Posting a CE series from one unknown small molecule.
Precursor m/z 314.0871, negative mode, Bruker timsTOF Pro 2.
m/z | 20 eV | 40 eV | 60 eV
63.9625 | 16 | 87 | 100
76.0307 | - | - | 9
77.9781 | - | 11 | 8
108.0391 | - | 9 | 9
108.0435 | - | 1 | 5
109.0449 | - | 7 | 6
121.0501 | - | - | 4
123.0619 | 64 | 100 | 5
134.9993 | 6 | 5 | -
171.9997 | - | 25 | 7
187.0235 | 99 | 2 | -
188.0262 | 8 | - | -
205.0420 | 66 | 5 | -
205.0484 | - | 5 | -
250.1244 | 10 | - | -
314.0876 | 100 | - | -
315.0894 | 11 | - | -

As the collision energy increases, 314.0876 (C14H17FNO4S-) gives way to 63.9625 (O2S-) as the dominant ion.
adduct	[M-H]-
formula	C14H18FNO4S
smiles	O=C(CS(=O)(=O)Cc1cccc(F)c1)NCC1CCCO1
name	2-[(3-fluorophenyl)methanesulfonyl]-N-[(oxolan-2-yl)methyl]acetamide
